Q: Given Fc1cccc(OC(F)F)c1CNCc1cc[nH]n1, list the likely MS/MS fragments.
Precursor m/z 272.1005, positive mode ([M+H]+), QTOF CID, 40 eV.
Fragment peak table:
127.036 100
175.038 33
125.040 32
81.045 27
109.045 15
101.020 4
107.030 3
